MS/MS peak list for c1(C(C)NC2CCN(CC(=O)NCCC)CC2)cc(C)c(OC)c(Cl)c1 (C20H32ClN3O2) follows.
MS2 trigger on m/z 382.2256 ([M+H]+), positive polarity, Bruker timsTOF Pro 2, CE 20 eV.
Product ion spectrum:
Large (> 30 %):
200.1766 [C10H22N3O+],183.0578 [C10H12ClO+]
Medium (5–30 %):
382.2267 [C20H33ClN3O2+],183.1500 [C10H19N2O+]
Collision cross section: 197.4
